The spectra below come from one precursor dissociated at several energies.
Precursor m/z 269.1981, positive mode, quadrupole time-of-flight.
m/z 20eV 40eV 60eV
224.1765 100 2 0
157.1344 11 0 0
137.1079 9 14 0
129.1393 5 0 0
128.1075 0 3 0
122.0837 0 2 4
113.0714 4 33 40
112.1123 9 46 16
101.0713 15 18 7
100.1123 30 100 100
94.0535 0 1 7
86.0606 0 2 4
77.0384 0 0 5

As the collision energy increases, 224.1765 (C12H22N3O+) gives way to 100.1123 (C6H14N+) as the dominant ion.
1. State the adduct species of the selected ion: [M+H]+
2. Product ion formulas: 224.1765 C12H22N3O+, 157.1344 C8H17N2O+, 137.1079 C8H13N2+, 113.0714 C5H9N2O+, 112.1123 C7H14N+, 101.0713 C4H9N2O+, 100.1123 C6H14N+
3. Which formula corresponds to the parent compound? C13H24N4O2
4. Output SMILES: CC(C)CC(C)(NCc1nnc(C(C)C)o1)C(N)=O
